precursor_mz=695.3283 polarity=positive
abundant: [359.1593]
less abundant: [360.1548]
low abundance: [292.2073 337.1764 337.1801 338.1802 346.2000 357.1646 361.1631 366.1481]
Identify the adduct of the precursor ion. [2M+Na]+
What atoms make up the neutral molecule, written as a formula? C18H20N6O
Peak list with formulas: 359.1593 C18H20N6NaO+
Instrument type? Bruker timsTOF Pro 2
Which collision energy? stepped 20/40/60 eV
CCS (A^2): 263.7
